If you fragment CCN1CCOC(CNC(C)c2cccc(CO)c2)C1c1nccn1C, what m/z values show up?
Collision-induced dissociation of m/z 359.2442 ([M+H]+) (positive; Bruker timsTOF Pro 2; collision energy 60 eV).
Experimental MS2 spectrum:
strong (>30%): 135.081 [C9H11O+] 114.092 [C6H12NO+] 105.070 [C8H9+] 117.070 [C9H9+] 85.052
medium (5-30%): 125.071 [C6H9N2O+] 126.092 [C7H12NO+] 84.081 [C5H10N+] 115.055 [C9H7+] 79.054 [C6H7+] 91.054 [C7H7+] 83.060 [C4H7N2+] 98.060 [C5H8NO+] 103.055 [C8H7+] 86.096 [C5H12N+]
